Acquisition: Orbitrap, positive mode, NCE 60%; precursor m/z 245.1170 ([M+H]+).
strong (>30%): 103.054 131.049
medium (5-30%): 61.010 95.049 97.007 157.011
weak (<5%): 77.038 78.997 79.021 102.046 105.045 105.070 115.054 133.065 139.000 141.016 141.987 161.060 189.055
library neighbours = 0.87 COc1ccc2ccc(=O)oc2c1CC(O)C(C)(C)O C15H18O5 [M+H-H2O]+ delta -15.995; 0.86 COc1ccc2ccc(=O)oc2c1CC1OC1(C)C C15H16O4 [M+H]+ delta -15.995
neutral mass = 244.1099
formula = C15H16O3
diagnostic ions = 77.038 = phenyl
class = Phenylpropanoids and polyketides > Coumarins and derivatives
np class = Shikimates and Phenylpropanoids; Coumarins; Simple coumarins
groups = methoxy; benzene ring; prenyl
smiles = COc1ccc2ccc(=O)oc2c1CC=C(C)C
name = Osthole
main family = Apiaceae
